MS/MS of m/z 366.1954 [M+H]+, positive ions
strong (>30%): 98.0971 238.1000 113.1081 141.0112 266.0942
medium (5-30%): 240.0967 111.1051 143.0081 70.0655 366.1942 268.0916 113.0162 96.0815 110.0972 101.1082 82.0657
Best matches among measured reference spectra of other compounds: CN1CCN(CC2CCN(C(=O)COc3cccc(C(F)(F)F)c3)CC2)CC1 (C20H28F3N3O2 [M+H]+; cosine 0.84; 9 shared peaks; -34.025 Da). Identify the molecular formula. C19H28ClN3O2. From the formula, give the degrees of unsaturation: 7. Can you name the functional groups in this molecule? amide, tertiary amine, benzene ring, piperidine, piperazine, aryl chloride. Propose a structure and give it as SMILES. CN1CCN(CC2CCN(C(=O)COc3ccccc3Cl)CC2)CC1. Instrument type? Bruker timsTOF Pro 2. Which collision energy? 40 eV. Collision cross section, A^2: 178.5.
